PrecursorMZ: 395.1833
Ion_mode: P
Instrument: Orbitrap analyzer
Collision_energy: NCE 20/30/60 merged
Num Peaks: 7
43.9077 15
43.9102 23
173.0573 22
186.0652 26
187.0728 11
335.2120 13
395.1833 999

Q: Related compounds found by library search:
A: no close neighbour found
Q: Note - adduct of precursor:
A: [M+Na]+
Q: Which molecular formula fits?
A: C22H28O5
Q: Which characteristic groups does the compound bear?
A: methoxy, benzene ring
Q: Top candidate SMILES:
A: c1(OC)cc(CC(C)Oc2ccc(CC=C)cc2OC)cc(OC)c1OC
